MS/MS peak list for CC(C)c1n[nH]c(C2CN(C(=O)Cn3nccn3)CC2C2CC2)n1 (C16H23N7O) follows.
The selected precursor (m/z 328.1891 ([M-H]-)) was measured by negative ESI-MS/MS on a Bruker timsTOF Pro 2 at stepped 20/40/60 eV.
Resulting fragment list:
S (>30%) | 219.161, 328.188
M (5-30%) | 176.119, 283.119, 160.087
W (<5%) | 174.103, 203.131
CCS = 197.2
